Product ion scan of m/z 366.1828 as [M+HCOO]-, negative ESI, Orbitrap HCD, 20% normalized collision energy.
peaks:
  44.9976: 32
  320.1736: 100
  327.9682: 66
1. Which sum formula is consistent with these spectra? C20H23N3O
